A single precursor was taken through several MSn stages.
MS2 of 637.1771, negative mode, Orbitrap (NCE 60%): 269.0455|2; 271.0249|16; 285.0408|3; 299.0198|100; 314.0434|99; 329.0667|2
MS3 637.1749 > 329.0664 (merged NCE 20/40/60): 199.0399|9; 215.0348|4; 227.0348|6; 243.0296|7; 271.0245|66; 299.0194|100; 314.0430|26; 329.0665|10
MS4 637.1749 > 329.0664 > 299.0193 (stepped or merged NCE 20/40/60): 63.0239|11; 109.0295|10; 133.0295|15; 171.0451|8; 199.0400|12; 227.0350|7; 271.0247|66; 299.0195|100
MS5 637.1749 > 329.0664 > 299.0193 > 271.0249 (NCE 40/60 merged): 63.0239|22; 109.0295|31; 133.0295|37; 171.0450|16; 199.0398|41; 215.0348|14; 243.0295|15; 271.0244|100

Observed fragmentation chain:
C29H33O16- -(C12H20O9)-> C17H13O7- -(C2H6)-> C15H7O7- -(CO)-> C14H7O6-
adduct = [M-H]-
formula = C29H34O16
np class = Shikimates and Phenylpropanoids / Flavonoids / Flavonols
name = Ombuoside
smiles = C1(Oc2c(-c3ccc(OC)c(O)c3)oc3cc(OC)cc(O)c3c2=O)OC(COC2OC(C)C(O)C(O)C2O)C(O)C(O)C1O
